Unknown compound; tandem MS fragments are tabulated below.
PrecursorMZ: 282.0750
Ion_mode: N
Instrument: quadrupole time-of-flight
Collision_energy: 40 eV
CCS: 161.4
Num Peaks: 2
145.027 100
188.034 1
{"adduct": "[M-H]-", "neutral_mass": "283.0820", "precursor_ion": "C14H11F3NO2-", "fragments": "145.027 C7H4F3-", "formula": "C14H12F3NO2", "rdbe": "8", "groups": "amide; benzene ring; furan; trifluoromethyl", "smiles": "c1cc(C(=O)NC(C)c2ccco2)ccc1C(F)(F)F"}
